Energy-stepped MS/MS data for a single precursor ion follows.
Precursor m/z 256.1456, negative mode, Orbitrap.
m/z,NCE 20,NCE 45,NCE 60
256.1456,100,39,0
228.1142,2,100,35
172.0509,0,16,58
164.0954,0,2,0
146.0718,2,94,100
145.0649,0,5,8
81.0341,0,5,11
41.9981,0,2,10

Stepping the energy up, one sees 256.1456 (C15H18N3O-) lose its lead to 146.0718 (C8H8N3-).
{"adduct": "[M-H]-", "fragments": "228.1142 C13H14N3O-; 172.0509 C9H6N3O-; 146.0718 C8H8N3-; 81.0341 C5H5O-", "formula": "C15H19N3O", "smiles": "Cc1cccn2c(NC(=O)C(C)C3CCC3)cnc12"}
